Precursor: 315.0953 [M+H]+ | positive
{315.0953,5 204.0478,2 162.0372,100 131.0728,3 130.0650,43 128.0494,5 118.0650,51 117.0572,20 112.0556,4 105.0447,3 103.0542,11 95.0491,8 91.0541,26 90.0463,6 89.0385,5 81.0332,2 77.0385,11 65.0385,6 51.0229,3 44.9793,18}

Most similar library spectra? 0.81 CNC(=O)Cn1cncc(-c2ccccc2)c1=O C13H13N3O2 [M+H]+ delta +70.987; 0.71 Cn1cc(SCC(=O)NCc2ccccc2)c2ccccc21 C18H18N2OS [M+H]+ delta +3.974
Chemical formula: C17H15FN2OS
Which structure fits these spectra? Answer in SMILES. Cc1[nH]c2ccccc2c1SCC(=O)Nc1ccc(F)cc1
Which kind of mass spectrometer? Orbitrap ID-X, MSn scans merged into one pseudo-MS2
Collision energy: NCE 15/20/40/60 merged
